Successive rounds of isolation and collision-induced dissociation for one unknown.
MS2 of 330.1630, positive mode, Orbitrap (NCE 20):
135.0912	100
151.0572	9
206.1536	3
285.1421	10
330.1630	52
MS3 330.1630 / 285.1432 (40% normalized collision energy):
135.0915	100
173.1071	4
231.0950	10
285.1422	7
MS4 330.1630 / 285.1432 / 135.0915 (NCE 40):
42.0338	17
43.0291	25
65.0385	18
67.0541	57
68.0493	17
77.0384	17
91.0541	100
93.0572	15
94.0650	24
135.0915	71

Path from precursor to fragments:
C18H24N3OS+, minus CH3NO gives C17H21N2S+, minus C9H10S gives C8H11N2+
Question: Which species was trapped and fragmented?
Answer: [M+H]+
Question: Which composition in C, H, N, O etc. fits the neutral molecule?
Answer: C18H23N3OS
Question: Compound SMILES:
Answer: C1(c2cc(CNC(=O)C3(c4cccs4)CCCC3)nn2C)CC1
